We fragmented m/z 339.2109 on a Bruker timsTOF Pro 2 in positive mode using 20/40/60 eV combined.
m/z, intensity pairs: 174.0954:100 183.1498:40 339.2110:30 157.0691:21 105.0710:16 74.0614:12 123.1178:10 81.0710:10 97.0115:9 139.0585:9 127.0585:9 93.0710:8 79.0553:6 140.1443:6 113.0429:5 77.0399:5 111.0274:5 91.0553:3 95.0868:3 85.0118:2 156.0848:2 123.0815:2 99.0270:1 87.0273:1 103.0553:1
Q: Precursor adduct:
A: [M+H]+
Q: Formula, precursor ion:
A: C18H31N2O2S+
Q: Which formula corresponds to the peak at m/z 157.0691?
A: C8H13OS+
Q: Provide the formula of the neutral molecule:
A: C18H30N2O2S
Q: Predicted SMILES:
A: O=C(NC1CCCC(C2CC2)C1)NC1CCOC2(CCSC2)C1
